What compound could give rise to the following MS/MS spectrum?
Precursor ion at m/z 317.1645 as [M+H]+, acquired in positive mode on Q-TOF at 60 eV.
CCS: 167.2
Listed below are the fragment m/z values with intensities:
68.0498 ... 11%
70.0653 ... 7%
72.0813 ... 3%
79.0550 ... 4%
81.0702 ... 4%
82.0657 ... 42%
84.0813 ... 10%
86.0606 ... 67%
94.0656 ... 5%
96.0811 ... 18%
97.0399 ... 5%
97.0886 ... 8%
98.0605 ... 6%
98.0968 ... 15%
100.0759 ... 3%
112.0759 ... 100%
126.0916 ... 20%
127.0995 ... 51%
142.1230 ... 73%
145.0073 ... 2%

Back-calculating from [M+H]+, 317.1645 - 1.0073 yields a neutral mass of 316.1572 Da.
Mass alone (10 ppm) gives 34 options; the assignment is C13H24N4O3S, error +1.0 ppm, RDBE 4.
The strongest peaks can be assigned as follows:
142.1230 C8H16NO+, loss of C5H9N3O2S
126.0916 C7H12NO+, loss of C6H13N3O2S
112.0759 C6H10NO+, loss of C7H15N3O2S
86.0606 C4H8NO+, loss of C9H17N3O2S
82.0657 C5H8N+, loss of C8H17N3O3S
Rough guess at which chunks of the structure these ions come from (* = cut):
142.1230 *C(C)(C)CN1CCOCC1
86.0606 *N1CCOCC1
82.0657 *CC(C)(C)N(*)C
Annotation: CN(C(C)(C)CN1CCOCC1)S(=O)(=O)c1ccnn1C, C13H24N4O3S
